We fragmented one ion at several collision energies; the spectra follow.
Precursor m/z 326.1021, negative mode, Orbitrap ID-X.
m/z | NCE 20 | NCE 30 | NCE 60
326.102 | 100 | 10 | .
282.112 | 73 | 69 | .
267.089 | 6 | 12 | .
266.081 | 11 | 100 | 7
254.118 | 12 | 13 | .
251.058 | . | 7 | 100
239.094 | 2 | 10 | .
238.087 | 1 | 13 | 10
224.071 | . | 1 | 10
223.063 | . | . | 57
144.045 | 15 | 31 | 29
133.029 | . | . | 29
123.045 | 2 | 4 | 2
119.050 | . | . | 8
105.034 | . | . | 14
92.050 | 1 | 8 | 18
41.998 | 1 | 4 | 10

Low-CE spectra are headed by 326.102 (C18H16NO5-); high-CE spectra are headed by 251.058 (C15H9NO3-).
{"adduct": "[M-H]-", "fragments": "282.112 C17H16NO3-; 267.089 C16H13NO3-; 266.081 C16H12NO3-; 254.118 C16H16NO2-; 251.058 C15H9NO3-; 238.087 C15H12NO2-; 144.045 C9H6NO-; 133.029 C8H5O2-", "formula": "C18H17NO5", "class": "Cinnamic acid amides", "name": "tranilast", "smiles": "c1(OC)cc(C=CC(=O)Nc2ccccc2C(=O)O)ccc1OC"}
